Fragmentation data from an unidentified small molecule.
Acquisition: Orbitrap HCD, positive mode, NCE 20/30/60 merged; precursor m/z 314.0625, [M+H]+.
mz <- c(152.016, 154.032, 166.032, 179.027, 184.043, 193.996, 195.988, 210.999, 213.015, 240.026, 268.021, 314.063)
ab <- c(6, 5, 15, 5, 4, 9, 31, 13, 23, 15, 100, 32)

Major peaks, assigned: 268.021 C10H10N3O2S2+; 240.026 C9H10N3OS2+; 213.015 C8H9N2OS2+; 210.999 C8H7N2OS2+; 195.988 C8H6NOS2+; 193.996 C8H6N2S2+; 179.027 C8H7N2OS+. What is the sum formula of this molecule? C12H15N3O3S2. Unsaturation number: 7. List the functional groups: ester; thioether; thiophene; pyrimidine. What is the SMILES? CCOC(=O)CSc1nc2sc(C)c(C)c2c(=O)n1N. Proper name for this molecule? ethyl [(3-amino-5,6-dimethyl-4-oxo-3,4-dihydrothieno[2,3-d]pyrimidin-2-yl)sulfanyl]acetate.
